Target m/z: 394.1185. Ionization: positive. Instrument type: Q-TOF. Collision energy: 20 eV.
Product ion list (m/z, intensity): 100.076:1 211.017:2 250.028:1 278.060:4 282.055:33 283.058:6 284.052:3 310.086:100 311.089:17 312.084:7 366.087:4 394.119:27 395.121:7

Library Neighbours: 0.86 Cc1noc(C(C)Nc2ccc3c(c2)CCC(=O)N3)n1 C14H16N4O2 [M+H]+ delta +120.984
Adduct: [M+H]+
Neutral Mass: 393.1107
Formula: C16H19N5O5S
Groups: methoxy, sulfonamide, pyridine, pyrrolidine
Smiles: CCc1noc2ncc(S(=O)(=O)N3CC(OC)CC3c3nc(C)no3)cc12
